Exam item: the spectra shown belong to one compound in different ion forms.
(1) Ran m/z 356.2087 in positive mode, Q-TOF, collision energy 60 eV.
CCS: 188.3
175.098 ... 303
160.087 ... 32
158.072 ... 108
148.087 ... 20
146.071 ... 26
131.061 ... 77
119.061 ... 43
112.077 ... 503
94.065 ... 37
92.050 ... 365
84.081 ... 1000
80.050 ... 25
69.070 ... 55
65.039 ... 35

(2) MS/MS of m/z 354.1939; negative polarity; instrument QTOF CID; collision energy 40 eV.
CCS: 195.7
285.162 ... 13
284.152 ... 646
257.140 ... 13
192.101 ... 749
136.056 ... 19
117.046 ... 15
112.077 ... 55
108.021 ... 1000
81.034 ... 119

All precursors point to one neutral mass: 355.2014 from 356.2087 as [M+H]+, 355.2012 from 354.1939 as [M-H]-.
Formula: C19H25N5O2
Fragments: from the [M+H]+ precursor, 175.098 C9H11N4+; 158.072 C9H8N3+; 112.077 C6H10NO+; 92.050 C6H6N+; 84.081 C5H10N+
Smiles: CCCC(=O)N1CCCC(C(=O)Nc2cnn(Cc3ccccn3)c2)C1
